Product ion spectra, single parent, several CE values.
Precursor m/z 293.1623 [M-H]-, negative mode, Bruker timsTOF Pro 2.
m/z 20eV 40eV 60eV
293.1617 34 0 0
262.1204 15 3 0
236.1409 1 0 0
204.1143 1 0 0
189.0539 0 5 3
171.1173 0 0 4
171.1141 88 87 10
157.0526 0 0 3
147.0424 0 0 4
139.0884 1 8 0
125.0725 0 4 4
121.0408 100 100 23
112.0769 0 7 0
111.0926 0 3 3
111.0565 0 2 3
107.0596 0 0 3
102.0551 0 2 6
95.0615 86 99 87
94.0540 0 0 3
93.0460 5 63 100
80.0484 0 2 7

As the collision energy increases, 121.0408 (C6H5N2O-) gives way to 93.0460 (C5H5N2-) as the dominant ion.
Provide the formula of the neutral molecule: C14H22N4O3. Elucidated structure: CNC(=O)C1(COC)CCCN1C(=O)Cc1cc(C)[nH]n1.
